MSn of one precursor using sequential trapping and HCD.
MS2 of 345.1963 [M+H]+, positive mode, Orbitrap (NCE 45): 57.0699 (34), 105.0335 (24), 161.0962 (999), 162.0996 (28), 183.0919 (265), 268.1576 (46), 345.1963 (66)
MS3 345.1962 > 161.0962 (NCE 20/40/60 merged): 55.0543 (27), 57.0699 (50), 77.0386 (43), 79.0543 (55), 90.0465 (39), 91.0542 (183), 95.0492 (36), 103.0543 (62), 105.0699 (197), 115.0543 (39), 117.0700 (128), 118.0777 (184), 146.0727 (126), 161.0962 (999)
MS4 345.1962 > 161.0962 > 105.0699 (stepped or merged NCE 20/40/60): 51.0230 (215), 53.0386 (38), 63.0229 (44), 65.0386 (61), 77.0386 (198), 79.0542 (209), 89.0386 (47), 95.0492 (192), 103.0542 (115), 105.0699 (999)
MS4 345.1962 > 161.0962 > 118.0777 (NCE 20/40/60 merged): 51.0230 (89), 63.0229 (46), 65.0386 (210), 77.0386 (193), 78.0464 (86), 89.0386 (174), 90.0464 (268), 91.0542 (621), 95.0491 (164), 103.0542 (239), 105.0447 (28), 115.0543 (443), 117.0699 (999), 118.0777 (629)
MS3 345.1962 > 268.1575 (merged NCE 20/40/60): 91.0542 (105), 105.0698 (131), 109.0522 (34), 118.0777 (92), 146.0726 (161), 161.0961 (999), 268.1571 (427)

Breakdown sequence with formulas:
C23H25N2O+ -(C12H12N2)-> C11H13O+ -(C3H4O)-> C8H9+
C23H25N2O+ -(C12H12N2)-> C11H13O+ -(C2H3O)-> C9H10+
C23H25N2O+ -(C6H5)-> C17H20N2O+
{"formula": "C23H24N2O", "smiles": "CC(C)(C)c1ccc(C(=O)Nc2ccc(Nc3ccccc3)cc2)cc1"}
